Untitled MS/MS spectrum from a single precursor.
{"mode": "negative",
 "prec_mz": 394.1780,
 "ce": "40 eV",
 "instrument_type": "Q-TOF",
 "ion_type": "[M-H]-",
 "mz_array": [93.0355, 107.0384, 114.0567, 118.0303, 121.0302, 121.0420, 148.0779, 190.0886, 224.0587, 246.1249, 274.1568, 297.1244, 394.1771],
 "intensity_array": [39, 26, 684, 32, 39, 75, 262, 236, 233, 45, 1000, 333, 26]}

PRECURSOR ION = C22H24N3O4-
FRAGMENTS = 274.1568 C15H20N3O2-; 246.1249 C13H16N3O2-; 190.0886 C11H12NO2-; 148.0779 C9H10NO-; 121.0420 C6H5N2O-; 121.0302 C7H5O2-; 118.0303 C7H4NO-; 93.0355 C6H5O-
FORMULA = C22H25N3O4
RDBE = 12
GROUPS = amide; phenol; benzene ring; pyridine; pyrrolidine
SMILES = O=C(NCc1ccc(OCC2CC2)nc1)C1CCCN1C(=O)c1ccccc1O
